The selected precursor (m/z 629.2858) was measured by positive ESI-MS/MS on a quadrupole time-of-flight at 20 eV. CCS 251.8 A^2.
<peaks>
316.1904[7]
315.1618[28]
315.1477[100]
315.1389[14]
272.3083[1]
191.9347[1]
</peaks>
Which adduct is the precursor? [2M+H]+. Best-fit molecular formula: C16H18N4O3.
